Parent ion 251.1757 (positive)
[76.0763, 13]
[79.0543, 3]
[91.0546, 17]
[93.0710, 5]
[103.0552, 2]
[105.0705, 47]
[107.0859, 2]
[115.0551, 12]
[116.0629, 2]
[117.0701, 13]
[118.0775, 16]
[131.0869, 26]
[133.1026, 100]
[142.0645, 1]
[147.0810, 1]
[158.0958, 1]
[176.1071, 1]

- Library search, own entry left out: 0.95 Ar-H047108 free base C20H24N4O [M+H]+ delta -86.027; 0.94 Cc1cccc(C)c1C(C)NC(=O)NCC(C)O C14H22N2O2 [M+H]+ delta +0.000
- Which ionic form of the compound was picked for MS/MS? [M+H]+
- Provide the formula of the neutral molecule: C14H22N2O2
- Major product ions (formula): 133.1026 C10H13+, 131.0869 C10H11+, 105.0705 C8H9+
- Indicative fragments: 91.0546 = benzyl/tropylium
- Identify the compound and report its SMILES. C(CNC(=O)NCC(C)O)c1ccc(C)cc1C
- Instrument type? Bruker timsTOF Pro 2
- Which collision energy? 40 eV
- CCS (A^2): 154.5
